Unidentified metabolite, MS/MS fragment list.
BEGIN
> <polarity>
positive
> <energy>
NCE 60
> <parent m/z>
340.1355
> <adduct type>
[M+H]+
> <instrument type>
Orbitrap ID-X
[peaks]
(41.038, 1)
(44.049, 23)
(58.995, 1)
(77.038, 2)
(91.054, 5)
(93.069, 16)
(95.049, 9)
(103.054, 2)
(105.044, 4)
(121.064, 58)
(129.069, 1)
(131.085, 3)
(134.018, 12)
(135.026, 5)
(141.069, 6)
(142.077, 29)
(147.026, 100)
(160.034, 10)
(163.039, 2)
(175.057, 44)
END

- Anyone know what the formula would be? C20H21NO2S
- Annotation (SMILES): CC(Cc1csc2ccccc12)NC(=O)C(C)Oc1ccccc1
